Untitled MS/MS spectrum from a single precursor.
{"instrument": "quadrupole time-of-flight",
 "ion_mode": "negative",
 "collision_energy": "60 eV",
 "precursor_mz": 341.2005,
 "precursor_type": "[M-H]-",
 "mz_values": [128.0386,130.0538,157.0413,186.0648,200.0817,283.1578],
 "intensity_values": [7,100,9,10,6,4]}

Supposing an [M-H]- ion, M works out to 341.2005 + 1.0073 = 342.2078 Da.
Q: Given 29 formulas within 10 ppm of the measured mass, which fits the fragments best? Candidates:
C14H24F2N8 -4.2 ppm, 85%
C12H26N10S +4.4 ppm, 82%
C19H26N4O2 +6.4 ppm, 93%
C21H27FN2O -8.7 ppm, 85%
C14H27ClN8 +8.9 ppm, 83%
Consensus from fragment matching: C19H26N4O2 (+6.4 ppm error, RDBE 9).
Assigned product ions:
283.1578 C16H19N4O-, loss of C3H6O
200.0817 C11H10N3O-, loss of C8H15NO
157.0413 C9H5N2O-, loss of C10H20N2O
130.0538 C8H6N2-, loss of C11H19N2O2
Taken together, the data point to 2-(1H-indazol-6-yl)-1-[(2S)-2-methyl-4-(oxan-4-yl)piperazin-1-yl]ethan-1-one (C19H26N4O2; CC1CN(C2CCOCC2)CCN1C(=O)Cc1ccc2cn[nH]c2c1).
Mirror-image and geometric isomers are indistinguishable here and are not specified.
